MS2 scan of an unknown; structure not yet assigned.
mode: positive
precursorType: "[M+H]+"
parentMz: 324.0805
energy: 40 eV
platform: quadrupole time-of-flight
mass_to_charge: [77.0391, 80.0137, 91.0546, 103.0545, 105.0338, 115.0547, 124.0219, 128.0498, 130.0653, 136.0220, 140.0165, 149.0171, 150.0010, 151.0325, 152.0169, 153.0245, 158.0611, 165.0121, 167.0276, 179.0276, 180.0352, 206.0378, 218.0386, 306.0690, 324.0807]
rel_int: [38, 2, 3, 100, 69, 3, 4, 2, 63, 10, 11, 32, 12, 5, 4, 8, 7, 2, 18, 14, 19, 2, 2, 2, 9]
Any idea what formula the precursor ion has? C17H14N3O2S+. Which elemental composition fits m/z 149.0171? C7H5N2S+. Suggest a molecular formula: C17H13N3O2S. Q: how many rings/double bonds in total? 13. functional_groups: benzene ring, thiophene, pyrimidine. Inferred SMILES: Cc1csc2c(=O)n(Cc3cc(-c4ccccc4)on3)cnc12. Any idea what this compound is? 7-methyl-3-[(5-phenyl-1,2-oxazol-3-yl)methyl]-3H,4H-thieno[3,2-d]pyrimidin-4-one.
